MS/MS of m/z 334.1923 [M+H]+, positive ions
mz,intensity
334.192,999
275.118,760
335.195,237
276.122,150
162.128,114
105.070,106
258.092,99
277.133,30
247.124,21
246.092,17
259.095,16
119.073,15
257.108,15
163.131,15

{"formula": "C21H23N3O", "fragments": "275.118 C18H15N2O+; 162.128 C11H16N+; 105.070 C8H9+", "smiles": "c12ccccc1c(C(=O)NCc1cccc(CN(C)CC)c1)ncc2", "instrument": "Bruker timsTOF Pro 2", "collision_energy": "20 eV", "ccs": "177.1"}
